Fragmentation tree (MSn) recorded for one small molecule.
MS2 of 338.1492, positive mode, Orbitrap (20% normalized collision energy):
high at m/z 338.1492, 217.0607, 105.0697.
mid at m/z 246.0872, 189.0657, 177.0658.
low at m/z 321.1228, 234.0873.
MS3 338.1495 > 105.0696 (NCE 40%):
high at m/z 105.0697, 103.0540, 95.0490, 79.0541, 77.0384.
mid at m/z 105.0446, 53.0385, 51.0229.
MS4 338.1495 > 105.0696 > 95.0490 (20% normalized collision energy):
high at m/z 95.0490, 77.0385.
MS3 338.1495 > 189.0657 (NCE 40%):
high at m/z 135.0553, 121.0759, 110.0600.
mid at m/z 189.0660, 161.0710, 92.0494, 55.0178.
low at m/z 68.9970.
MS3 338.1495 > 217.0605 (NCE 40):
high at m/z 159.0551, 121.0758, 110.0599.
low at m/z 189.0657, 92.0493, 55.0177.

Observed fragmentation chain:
C19H20N3O3+ -(C11H11N3O3)-> C8H9+
C19H20N3O3+ -(C9H11NO)-> C10H9N2O2+
C19H20N3O3+ -(C8H11N)-> C11H9N2O3+
- Which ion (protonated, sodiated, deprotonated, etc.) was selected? [M+H]+
- So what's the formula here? C19H19N3O3
- Putative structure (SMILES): Cc1ccc(CNC(=O)COc2cc(=O)n3cccc(C)c3n2)cc1
